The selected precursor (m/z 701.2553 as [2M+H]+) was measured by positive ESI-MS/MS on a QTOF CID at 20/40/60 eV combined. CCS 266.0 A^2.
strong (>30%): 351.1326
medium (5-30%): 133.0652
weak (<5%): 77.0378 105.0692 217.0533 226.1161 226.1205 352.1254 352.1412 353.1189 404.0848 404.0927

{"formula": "C18H17F3N2O2", "fragments": "133.0652 C9H9O+", "smiles": "O=C(Nc1ccc(C(=O)NCC(F)(F)F)cc1)c1ccc(CC)cc1"}
